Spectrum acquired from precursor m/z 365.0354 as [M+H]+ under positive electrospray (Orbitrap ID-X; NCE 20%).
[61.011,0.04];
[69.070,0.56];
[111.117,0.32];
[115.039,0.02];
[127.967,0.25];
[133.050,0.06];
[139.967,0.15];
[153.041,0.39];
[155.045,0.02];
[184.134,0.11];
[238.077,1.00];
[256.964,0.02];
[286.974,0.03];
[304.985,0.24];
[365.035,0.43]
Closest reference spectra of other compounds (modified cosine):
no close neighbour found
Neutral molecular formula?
C12H20Cl4N2O2
Top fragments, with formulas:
238.077 C10H18Cl2NO+, 139.967 C3H4Cl2NO+, 127.967 C2H4Cl2NO+, 111.117 C8H15+, 69.070 C5H9+
Structure, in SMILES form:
O=C(NCCCCCCCCNC(=O)C(Cl)Cl)C(Cl)Cl
